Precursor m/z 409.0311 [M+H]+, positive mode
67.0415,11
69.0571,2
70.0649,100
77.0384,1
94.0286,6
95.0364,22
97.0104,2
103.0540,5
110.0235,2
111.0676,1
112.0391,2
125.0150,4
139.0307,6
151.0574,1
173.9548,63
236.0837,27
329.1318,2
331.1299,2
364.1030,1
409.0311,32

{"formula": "C18H18BrClN2O2", "fragments": "236.0837 C13H15ClNO+; 173.9548 C5H5BrNO+; 139.0307 C8H8Cl+; 70.0649 C4H8N+; 67.0415 C4H5N+", "smiles": "Clc1cccc(CCC(=O)N2CCC(Oc3ccncc3Br)C2)c1", "instrument": "Orbitrap ID-X, MSn scans merged into one pseudo-MS2", "collision_energy": "NCE 15/20/40/60 merged"}
